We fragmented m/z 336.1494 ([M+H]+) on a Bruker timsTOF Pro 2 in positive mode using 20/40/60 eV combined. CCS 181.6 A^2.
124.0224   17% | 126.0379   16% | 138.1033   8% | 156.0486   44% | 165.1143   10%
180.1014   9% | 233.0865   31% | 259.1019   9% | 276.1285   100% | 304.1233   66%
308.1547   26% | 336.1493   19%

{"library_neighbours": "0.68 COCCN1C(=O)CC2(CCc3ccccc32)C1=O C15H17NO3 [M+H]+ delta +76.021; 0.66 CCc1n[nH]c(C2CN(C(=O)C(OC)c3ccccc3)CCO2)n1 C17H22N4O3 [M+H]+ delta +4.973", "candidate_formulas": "C15H21N5O2S (+1.6 ppm), C9H23F2N5O4S (-5.2 ppm), C18H23FNO2P (-8.7 ppm); 47 CHNOPSFCl formulas within 10 ppm", "formula": "C15H21N5O2S", "fragments": "304.1233 C14H18N5OS+, 276.1285 C13H18N5S+, 156.0486 C7H10NOS+", "smiles": "COC(C)c1nc(CN2CCN(c3cnn(C)c3)C(=O)C2)cs1", "name": "4-{[2-(1-methoxyethyl)-1,3-thiazol-4-yl]methyl}-1-(1-methyl-1H-pyrazol-4-yl)piperazin-2-one"}
